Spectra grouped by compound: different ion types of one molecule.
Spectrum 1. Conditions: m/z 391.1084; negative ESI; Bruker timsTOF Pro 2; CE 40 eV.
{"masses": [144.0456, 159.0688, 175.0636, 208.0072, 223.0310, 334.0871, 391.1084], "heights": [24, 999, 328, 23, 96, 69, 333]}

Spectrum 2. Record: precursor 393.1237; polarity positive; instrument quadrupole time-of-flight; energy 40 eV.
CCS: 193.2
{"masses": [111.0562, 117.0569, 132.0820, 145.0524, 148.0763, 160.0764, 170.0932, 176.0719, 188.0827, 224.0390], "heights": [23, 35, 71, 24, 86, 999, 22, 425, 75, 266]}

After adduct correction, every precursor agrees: 392.1157 from 391.1084 as [M-H]-; 392.1164 from 393.1237 as [M+H]+.
Formula	C17H20N4O5S
Fragments	from the [M+H]+ precursor, 224.0390 C10H10NO3S+, 160.0764 C10H10NO+, 148.0763 C9H10NO+, 132.0820 C9H10N+, 117.0569 C8H7N+
Smiles	Cc1nnc(C2CN(S(=O)(=O)c3ccc4c(c3)C(C)(C)C(=O)N4)CCO2)o1
